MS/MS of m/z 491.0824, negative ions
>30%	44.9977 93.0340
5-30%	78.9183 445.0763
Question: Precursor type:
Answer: [M+HCOO]-
Question: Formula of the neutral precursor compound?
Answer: C21H23BrN2O4
Question: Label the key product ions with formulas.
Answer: 445.0763 C21H22BrN2O4-, 93.0340 C6H5O-, 78.9183 Br-, 44.9977 CHO2-
Question: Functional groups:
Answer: amide, methoxy, carbamate, benzene ring, piperidine, aryl bromide
Question: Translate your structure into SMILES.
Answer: O=C(NCC1CCN(C(=O)Oc2ccccc2)CC1)c1cc(OC)ccc1Br
Question: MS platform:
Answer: Orbitrap ID-X
Question: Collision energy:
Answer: NCE 20
